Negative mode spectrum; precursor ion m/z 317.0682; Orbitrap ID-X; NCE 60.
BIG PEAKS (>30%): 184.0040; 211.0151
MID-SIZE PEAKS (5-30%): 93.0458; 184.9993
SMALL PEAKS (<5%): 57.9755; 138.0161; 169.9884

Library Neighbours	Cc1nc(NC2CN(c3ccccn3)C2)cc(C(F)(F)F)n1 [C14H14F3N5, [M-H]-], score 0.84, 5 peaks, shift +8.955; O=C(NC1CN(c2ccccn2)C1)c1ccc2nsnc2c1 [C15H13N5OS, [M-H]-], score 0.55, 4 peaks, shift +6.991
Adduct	[M-H]-
Neutral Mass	318.0751
Candidate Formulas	C15H12F2N4S (+1.3 ppm), C10H16F2O9 (-2.4 ppm), C11H16Cl2N6O (-2.5 ppm), C9H14N6O5S (+2.6 ppm), C12H19ClF3O2P (-2.7 ppm); 37 CHNOPSFCl formulas within 5 ppm
Formula	C15H12F2N4S
Groups	benzene ring; pyridine; thiazole; aryl fluoride
Smiles	Fc1cc(F)c2nc(NC3CN(c4ccccn4)C3)sc2c1
